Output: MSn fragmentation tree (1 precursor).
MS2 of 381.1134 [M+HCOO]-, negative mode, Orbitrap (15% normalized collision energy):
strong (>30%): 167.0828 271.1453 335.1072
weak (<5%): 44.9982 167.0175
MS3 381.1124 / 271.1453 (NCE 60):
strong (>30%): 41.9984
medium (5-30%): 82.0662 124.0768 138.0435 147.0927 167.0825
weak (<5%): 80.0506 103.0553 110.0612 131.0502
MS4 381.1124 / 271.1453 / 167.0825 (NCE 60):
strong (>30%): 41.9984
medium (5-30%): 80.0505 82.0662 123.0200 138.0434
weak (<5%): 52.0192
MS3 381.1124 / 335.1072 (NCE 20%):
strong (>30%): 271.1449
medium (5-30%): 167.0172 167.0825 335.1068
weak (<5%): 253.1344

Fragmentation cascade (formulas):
C17H21N2O6S-, minus CH2O4S gives C16H19N2O2-, minus C8H8 gives C8H11N2O2-
C17H21N2O6S-, minus CH2O2 gives C16H19N2O4S-
Formula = C16H20N2O4S
Smiles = CNC(=O)C1(NC(=O)C2Cc3ccccc3S2(=O)=O)CCCC1
